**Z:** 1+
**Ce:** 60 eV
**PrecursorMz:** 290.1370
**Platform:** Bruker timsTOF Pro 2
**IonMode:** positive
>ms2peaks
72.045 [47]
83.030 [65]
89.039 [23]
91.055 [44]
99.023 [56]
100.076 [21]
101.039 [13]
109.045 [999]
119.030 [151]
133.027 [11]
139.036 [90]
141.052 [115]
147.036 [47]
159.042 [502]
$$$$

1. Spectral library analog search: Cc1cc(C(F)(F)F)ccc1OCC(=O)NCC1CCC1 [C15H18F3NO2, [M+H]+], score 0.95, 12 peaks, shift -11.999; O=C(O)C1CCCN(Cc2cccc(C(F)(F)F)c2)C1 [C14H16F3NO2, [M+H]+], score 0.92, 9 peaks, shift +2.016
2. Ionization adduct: [M+H]+
3. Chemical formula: C14H18F3NO2
4. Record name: 2-[2-methyl-4-(trifluoromethyl)phenoxy]-N-(2-methylpropyl)acetamide
5. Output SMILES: Cc1cc(C(F)(F)F)ccc1OCC(=O)NCC(C)C
